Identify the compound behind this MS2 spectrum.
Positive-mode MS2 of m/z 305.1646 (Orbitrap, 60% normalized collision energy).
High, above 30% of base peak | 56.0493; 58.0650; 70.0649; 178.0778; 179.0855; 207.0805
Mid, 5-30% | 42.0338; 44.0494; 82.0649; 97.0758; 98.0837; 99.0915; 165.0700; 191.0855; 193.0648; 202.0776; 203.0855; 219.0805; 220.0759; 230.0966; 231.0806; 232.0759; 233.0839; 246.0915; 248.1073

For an [M+H]+ ion, the uncharged species has mass 305.1646 - 1.0073 = 304.1573 Da.
Formula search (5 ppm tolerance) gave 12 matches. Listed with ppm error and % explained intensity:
C12H21F5N2O -0.3 ppm, 69%
C10H18F2N8O +0.5 ppm, 88%
C20H20N2O -0.8 ppm, 100%
C12H22ClFN6 -1.7 ppm, 64%
C13H17FN8 +4.3 ppm, 72%
Fragment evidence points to C20H20N2O; deviation -0.8 ppm, 12 rings plus double bonds.
The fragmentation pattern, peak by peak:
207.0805 C15H11O+, loss of C5H10N2
179.0855 C14H11+, loss of C6H10N2O
178.0778 C14H10+, loss of C6H11N2O
99.0915 C5H11N2+, loss of C15H10O
98.0837 C5H10N2+, loss of C15H11O
70.0649 C4H8N+, loss of C16H13NO
58.0650 C3H8N+, loss of C17H13NO
56.0493 C3H6N+, loss of C17H15NO
42.0338 C2H4N+, loss of C18H17NO
It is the C20H20N2O compound drawn as CN1CCN(c2cc3ccccc3c(=O)c3ccccc23)CC1.
